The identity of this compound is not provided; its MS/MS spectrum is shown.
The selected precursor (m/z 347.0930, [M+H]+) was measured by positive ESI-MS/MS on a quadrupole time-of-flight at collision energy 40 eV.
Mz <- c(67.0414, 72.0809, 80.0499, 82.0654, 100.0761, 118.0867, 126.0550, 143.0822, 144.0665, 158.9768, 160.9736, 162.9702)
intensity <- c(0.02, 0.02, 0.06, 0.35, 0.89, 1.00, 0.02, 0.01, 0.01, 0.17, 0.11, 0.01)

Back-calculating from [M+H]+, 347.0930 - 1.0073 yields a neutral mass of 346.0857 Da.
Exam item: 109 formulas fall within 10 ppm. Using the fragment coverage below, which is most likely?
C9H17F2N4O6P +1.0 ppm, 100%
C15H20Cl2N2O3 +1.8 ppm, 100%
C12H19N4O4PS -2.1 ppm, 100%
Coverage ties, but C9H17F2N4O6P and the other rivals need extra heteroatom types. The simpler C15H20Cl2N2O3 is right (+1.8 ppm; RDBE 6).
Fragment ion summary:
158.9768 C7H5Cl2+, loss of C8H16N2O3
118.0867 C5H12NO2+, loss of C10H9Cl2NO
100.0761 C5H10NO+, loss of C10H11Cl2NO2
82.0654 C5H8N+, loss of C10H13Cl2NO3
80.0499 C5H6N+, loss of C10H15Cl2NO3
Formula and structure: C15H20Cl2N2O3; CC(CNC(=O)N1CC(O)CC1CO)c1c(Cl)cccc1Cl
